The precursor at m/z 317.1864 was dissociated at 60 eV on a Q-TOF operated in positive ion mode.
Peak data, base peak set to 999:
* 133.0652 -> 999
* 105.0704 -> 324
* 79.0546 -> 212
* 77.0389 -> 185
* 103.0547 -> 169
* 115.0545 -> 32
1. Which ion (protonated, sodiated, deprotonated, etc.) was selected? [M+H]+
2. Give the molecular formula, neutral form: C18H24N2O3
3. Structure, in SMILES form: O=C(C1CCCO1)N1CCN(Cc2ccc3c(c2)CCO3)CC1
